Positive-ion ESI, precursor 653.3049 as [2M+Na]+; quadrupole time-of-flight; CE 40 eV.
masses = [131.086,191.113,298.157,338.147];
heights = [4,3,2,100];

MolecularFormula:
C17H21N3O3
Parent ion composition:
C34H42N6NaO6+
Identify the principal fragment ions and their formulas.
338.147 C17H21N3NaO3+
SMILES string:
CC(Cn1ncc2ccccc2c1=O)NC(=O)C1(O)CCCC1
